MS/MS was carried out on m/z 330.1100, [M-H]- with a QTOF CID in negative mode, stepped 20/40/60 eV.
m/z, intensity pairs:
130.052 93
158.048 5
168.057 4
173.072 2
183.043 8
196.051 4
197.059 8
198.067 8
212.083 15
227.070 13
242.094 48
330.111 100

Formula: C16H17N3O5
Smiles: COc1ccc(-c2n[nH]cc2C(=O)N2CCOC(C(=O)O)C2)cc1
